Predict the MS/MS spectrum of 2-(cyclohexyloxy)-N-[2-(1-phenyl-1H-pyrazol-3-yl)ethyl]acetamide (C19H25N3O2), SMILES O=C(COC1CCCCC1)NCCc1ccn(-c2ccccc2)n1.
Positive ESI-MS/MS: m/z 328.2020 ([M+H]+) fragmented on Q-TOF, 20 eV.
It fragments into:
171.0924[6] (C11H11N2+)
188.1189[4] (C11H14N3+)
198.1032[7] (C12H12N3+)
246.1247[100] (C13H16N3O2+)
328.2027[32] (C19H26N3O2+)
